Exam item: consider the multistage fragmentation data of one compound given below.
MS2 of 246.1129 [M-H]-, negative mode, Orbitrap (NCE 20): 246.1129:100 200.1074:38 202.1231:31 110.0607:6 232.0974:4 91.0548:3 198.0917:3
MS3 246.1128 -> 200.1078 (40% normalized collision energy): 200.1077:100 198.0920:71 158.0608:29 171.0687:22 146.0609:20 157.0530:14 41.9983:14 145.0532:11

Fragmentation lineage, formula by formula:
C14H16NO3- -(CH2O2)-> C13H14NO-
Based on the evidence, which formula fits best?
C14H17NO3
Structure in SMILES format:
Cc1ccc(C(=O)N2CCCCC2C(=O)O)cc1
What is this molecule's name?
1-(4-METHYLBENZOYL)PIPERIDINE-2-CARBOXYLIC ACID
